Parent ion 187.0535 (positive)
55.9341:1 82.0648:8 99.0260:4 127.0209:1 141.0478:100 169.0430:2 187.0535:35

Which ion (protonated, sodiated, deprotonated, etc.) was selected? [M+H]+
Mass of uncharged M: 186.0463
Formula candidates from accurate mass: C7H10N2O2S (-0.4 ppm), C5H4F2N6 (-1.8 ppm), C5H12FO4P (+2.7 ppm), C7H7F5 (-3.1 ppm); 6 CHNOPSFCl formulas within 5 ppm
Write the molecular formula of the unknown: C7H10N2O2S
Assigned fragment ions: 141.0478 C6H9N2S+
Neutral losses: CH2O2 (formic acid (or H2O + CO)) to 141.0478
Predicted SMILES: CN(C)C(C(=O)O)c1cscn1
Instrument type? Orbitrap ID-X
Energy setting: NCE 30
